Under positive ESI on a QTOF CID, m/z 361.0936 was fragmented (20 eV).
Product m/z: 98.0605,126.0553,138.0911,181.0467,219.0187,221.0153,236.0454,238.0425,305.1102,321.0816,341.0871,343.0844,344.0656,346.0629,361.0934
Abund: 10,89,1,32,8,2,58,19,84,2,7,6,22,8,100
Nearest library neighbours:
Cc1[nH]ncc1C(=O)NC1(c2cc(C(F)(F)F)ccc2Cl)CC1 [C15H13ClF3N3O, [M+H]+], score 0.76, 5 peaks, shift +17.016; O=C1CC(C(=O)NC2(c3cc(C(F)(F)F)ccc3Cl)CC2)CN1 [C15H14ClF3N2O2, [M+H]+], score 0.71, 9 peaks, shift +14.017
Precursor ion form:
[M+H]+
Formula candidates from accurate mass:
C16H16ClF3N2O2 (+3.0 ppm), C21H19Cl2F (+4.3 ppm), C14H10F2N8O2 (-8.8 ppm); 125 CHNOPSFCl formulas within 10 ppm
Formula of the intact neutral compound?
C16H16ClF3N2O2
Translate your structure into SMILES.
O=C1CC(C(=O)NC2(c3cc(C(F)(F)F)ccc3Cl)CC2)CCN1
